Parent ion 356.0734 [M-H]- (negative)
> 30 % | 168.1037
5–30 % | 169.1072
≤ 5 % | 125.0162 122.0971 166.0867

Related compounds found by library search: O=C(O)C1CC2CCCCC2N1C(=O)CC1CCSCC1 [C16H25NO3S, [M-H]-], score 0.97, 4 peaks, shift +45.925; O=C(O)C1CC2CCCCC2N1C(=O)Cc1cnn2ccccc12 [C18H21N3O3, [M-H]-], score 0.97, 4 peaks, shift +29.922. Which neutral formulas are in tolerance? C16H20ClNO4S (+1.5 ppm), C13H15F4NO6 (-8.0 ppm), C18H8FN7O (+9.1 ppm), C10H9F6N7O (+9.5 ppm); 108 CHNOPSFCl formulas within 10 ppm. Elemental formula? C16H20ClNO4S. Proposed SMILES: c1ccc(Cl)c(CS(=O)(=O)N2C(C(=O)O)CC3CCCCC32)c1. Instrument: Bruker timsTOF Pro 2. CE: 60 eV. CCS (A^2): 176.8.
